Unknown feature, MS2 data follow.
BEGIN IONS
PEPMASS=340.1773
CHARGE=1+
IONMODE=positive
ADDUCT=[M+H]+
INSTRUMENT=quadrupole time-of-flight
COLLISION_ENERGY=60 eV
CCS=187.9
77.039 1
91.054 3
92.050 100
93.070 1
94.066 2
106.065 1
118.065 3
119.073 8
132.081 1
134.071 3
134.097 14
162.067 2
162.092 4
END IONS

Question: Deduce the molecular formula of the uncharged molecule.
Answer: C18H21N5O2
Question: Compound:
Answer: N-{2-[5-(furan-2-yl)-4H-1,2,4-triazol-3-yl]ethyl}-3-[(propan-2-yl)amino]benzamide
Question: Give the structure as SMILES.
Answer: CC(C)Nc1cccc(C(=O)NCCc2nnc(-c3ccco3)[nH]2)c1
